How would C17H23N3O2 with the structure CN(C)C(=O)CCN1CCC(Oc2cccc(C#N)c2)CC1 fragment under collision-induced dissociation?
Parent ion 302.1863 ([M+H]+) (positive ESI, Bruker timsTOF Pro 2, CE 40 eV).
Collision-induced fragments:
# mz,abundance,Ion
82.066,0.025,C5H8N+
96.081,0.142,C6H10N+
97.089,0.131,C6H11N+
116.050,0.069,C8H6N+
120.044,0.032,C7H6NO+
132.045,0.093,C8H6NO+
144.045,0.034,C9H6NO+
144.081,0.022,C10H10N+
172.076,0.095,C11H10NO+
215.118,1.000,C13H15N2O+
CCS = 182.6
